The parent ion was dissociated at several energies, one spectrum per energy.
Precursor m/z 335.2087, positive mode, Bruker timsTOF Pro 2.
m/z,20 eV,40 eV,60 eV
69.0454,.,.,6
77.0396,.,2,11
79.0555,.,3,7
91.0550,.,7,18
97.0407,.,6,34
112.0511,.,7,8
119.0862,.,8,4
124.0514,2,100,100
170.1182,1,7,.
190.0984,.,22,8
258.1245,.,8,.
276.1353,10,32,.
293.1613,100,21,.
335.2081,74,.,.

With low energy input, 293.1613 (C14H21N4O3+) is the prominent product ion; with high energy input, 124.0514 (C5H6N3O+) is.
In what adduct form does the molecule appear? [M+H]+. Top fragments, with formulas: 293.1613 C14H21N4O3+; 276.1353 C14H18N3O3+; 190.0984 C10H12N3O+; 124.0514 C5H6N3O+; 97.0407 C4H5N2O+; 91.0550 C7H7+; 77.0396 C6H5+. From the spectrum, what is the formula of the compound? C17H26N4O3. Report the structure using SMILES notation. CC(C)Oc1nccnc1N1CCC(C2OCCC2C(N)=O)CC1.
